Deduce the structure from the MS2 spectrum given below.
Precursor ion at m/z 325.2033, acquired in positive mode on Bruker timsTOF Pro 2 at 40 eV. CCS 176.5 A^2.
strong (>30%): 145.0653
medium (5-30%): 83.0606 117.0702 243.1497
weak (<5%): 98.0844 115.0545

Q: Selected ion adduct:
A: [M+H]+
Q: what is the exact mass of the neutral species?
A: 324.1950
Q: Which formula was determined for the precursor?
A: C19H25N4O+
Q: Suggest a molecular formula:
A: C19H24N4O
Q: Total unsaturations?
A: 10
Q: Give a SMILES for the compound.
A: C1CCc2cccc(C(=O)N3CCN(C)C(c4nccn4C)C3)c21
